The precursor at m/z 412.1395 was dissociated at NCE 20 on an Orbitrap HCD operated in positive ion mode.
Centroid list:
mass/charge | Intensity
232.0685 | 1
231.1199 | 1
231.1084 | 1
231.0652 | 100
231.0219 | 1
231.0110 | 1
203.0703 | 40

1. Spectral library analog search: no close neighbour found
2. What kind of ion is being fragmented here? [M+H]+
3. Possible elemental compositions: C11H26FN3O10S (-0.2 ppm), C17H18N9O2P (+0.3 ppm), C22H21NO7 (+1.0 ppm), C23H22FNO3S (+4.3 ppm), C13H26N5O6PS (-4.7 ppm); 83 CHNOPSFCl formulas within 5 ppm
4. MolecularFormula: C22H21NO7
5. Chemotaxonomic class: Amino acids, peptides, and analogues
6. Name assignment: EiM07-29502
7. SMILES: Cc1cc(O)c2c(C)c(CC(=O)NC(Cc3ccc(O)cc3)C(=O)O)c(=O)oc2c1
